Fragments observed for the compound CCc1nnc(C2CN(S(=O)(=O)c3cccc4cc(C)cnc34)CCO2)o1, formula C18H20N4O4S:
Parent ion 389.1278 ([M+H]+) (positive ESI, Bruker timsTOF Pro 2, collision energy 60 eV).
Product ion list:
115.0547 (100), 116.0535 (13), 140.0502 (6, C10H6N+), 141.0579 (5), 142.0657 (88, C10H8N+), 162.0379 (9, C9H8NS+), 174.0375 (4), 190.0331 (13, C10H8NOS+)
CCS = 182.5
